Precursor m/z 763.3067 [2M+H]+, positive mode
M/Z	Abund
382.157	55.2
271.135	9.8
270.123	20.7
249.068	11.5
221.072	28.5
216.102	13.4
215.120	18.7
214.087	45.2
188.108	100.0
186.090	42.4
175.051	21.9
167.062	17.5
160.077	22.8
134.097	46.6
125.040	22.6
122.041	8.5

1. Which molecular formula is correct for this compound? C21H20FN3O3
2. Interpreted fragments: 270.123 C15H16N3O2+; 221.072 C11H10FN2O2+; 175.051 C9H7N2O2+; 167.062 C8H8FN2O+; 125.040 C7H6FO+
3. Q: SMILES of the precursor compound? CCc1ccc(N2CC(c3nc(COc4ccccc4F)no3)CC2=O)cc1
4. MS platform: Bruker timsTOF Pro 2
5. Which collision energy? 60 eV
6. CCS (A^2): 269.5
